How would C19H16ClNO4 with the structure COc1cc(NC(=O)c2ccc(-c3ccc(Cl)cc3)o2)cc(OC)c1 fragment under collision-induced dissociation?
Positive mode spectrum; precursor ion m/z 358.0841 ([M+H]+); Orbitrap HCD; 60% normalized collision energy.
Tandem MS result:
**STRONG, >30%** 149.0152 [C9H6Cl+]
**MEDIUM, 5-30%** 205.0051 [C11H6ClO2+], 122.0361, 155.0702, 144.0569, 125.0596 [C7H9O2+], 95.0491 [C6H7O+]
**WEAK, <5%** 116.0620 [C9H8+]
